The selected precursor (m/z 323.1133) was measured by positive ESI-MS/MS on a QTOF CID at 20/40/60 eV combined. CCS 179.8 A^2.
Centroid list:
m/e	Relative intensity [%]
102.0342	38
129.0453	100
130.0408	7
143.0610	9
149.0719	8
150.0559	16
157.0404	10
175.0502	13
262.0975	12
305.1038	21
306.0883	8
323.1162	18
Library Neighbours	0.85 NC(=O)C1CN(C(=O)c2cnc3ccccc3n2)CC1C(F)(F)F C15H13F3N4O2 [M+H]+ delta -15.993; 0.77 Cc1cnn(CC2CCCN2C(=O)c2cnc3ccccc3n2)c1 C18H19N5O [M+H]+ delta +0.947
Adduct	[M+H]+
Formula	C17H14N4O3
Fragments	306.0883 C17H12N3O3+; 305.1038 C17H13N4O2+; 262.0975 C16H12N3O+; 175.0502 C9H7N2O2+; 157.0404 C9H5N2O+; 150.0559 C8H8NO2+; 129.0453 C8H5N2+; 102.0342 C7H4N+
Groups	amide, methoxy, benzene ring
Smiles	COc1cc(C(N)=O)ccc1NC(=O)c1cnc2ccccc2n1
